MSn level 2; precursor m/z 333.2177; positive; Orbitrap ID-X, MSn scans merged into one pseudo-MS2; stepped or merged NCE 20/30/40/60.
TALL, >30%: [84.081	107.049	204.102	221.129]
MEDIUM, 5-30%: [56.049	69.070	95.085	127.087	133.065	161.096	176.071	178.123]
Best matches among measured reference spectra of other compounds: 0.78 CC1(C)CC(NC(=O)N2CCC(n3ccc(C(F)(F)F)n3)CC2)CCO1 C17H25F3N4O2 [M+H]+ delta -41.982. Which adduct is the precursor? [M+H]+. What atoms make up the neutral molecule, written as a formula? C19H28N2O3. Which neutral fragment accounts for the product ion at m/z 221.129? C7H12O. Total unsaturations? 7. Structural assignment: CC1(C)CC(NC(=O)N2CCC(c3ccc(O)cc3)CC2)CCO1.
